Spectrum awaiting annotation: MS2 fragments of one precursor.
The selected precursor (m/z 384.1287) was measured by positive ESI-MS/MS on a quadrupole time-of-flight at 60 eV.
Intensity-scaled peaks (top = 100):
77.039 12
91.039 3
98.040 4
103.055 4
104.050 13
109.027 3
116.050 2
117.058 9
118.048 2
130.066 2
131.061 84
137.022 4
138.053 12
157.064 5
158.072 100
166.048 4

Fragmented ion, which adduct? [M+H]+. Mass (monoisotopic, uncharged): 383.1205. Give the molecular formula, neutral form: C16H16F3N5O3. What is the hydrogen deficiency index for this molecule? 10. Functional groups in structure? carboxylic acid; urea; benzene ring; pyrrolidine; trifluoromethyl. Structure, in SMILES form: O=C(O)C1CN(C(=O)NCc2ncnn2-c2ccccc2)CC1C(F)(F)F.
